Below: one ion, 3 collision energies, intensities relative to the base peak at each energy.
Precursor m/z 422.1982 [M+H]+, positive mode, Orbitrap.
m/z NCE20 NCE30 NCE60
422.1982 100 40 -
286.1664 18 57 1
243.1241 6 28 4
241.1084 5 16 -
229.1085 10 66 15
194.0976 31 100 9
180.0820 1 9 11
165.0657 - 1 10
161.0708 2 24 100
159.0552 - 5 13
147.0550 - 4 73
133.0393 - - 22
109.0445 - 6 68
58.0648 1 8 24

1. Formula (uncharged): C23H24FN5O2
2. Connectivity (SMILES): O=C(Cc1ccc(F)cc1)N1CCCN(c2ncccc2-c2nc(C3CC3)no2)CC1
3. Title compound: 1-{4-[3-(3-CYCLOPROPYL-1,2,4-OXADIAZOL-5-YL)PYRIDIN-2-YL]-1,4-DIAZEPAN-1-YL}-2-(4-FLUOROPHENYL)ETHAN-1-ONE
